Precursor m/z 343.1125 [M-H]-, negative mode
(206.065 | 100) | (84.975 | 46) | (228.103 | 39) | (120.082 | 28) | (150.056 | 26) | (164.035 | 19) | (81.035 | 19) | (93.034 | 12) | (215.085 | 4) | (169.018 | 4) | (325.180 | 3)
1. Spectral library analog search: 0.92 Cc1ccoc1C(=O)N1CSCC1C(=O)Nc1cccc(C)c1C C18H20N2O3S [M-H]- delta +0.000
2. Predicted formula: C18H20N2O3S
3. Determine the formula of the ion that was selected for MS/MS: C18H19N2O3S-
4. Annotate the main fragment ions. 206.065 C11H12NOS-; 120.082 C8H10N-; 84.975 C3HOS-
5. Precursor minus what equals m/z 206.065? C7H7NO2
6. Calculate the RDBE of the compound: 10
7. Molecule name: N-(2,4-dimethylphenyl)-3-(3-methylfuran-2-carbonyl)-1,3-thiazolidine-4-carboxamide
8. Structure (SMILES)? Cc1ccc(NC(=O)C2CSCN2C(=O)c2occc2C)c(C)c1
9. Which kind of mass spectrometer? Bruker timsTOF Pro 2
10. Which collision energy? 40 eV
11. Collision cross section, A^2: 191.7
